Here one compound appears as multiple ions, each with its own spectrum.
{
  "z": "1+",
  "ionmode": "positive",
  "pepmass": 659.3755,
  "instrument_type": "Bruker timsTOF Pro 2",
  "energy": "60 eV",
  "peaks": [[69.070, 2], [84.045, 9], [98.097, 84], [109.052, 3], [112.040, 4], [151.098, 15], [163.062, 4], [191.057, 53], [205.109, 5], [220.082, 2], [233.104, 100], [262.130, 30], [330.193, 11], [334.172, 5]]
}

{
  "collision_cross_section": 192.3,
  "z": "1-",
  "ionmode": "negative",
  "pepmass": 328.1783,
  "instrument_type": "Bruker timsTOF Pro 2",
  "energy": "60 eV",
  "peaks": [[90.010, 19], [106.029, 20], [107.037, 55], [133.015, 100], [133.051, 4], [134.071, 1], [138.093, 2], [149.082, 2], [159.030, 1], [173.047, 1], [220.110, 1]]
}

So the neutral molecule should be 329.1841 from 659.3755 as [2M+H]+, 329.1856 from 328.1783 as [M-H]-.
- Suggest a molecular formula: C17H23N5O2
- Can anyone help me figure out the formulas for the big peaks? from the [2M+H]+ precursor, 262.130 C12H16N5O2+, 233.104 C11H13N4O2+, 191.057 C8H7N4O2+, 151.098 C7H11N4+, 98.097 C6H12N+
- SMILES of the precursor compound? CC(C)n1cc(C#N)c(NC(=O)C2CC(=O)N(C3CCCC3)C2)n1
